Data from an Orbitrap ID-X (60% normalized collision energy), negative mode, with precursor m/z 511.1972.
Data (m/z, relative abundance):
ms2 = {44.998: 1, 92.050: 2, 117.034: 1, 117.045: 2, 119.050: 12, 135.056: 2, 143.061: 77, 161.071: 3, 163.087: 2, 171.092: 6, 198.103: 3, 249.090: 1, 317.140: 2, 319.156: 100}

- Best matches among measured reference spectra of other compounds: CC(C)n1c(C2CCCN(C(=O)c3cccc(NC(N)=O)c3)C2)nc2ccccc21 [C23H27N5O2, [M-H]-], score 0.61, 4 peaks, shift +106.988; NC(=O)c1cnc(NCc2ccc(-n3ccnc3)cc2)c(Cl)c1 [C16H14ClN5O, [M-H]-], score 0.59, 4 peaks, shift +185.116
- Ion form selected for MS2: [M+HCOO]-
- Neutral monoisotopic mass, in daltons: 466.2005
- Which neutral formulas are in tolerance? C19H38Cl2F2N2O2S (-2.0 ppm), C18H24F2N10O3 (-2.3 ppm), C28H26N4O3 (-3.2 ppm), C19H28FN8O3P (-3.4 ppm), C25H29F3O5 (+4.9 ppm); 118 CHNOPSFCl formulas within 5 ppm
- Formula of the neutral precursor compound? C28H26N4O3
- SMILES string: O=C(Nc1cccc(C(=O)N2CCC(c3c[nH]c4ncccc34)CC2)c1)C1Cc2ccccc2O1
